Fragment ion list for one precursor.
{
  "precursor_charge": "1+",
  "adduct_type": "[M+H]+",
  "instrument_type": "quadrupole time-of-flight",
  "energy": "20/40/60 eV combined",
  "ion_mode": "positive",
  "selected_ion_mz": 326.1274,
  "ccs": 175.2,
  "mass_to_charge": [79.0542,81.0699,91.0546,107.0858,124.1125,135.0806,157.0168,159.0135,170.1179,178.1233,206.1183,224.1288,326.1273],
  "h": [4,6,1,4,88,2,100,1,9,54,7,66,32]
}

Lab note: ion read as [M+H]+, so M = 326.1274 - 1.0073 = 325.1201 Da.
Elemental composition C15H20ClN3O3 (+2.5 ppm, RDBE 7), picked from 48 formulas within 10 ppm.
Going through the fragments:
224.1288 C12H18NO3+, loss of C3H3ClN2
178.1233 C11H16NO+, loss of C4H5ClN2O2
170.1179 C9H16NO2+, loss of C6H5ClN2O
157.0168 C6H6ClN2O+, loss of C9H15NO2
124.1125 C8H14N+, loss of C7H7ClN2O3
Fragment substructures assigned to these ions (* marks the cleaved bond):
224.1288 *CCC(=O)N1C(C(=O)O)CC2CCCCC21
178.1233 *CCC(=O)N1C(*)CC2CCCCC21
170.1179 *N1C(C(=O)O)CC2CCCCC21
157.0168 *C(=O)CCn1cc(Cl)cn1
Compound: O=C(O)C1CC2CCCCC2N1C(=O)CCn1cc(Cl)cn1; Formula: C15H20ClN3O3
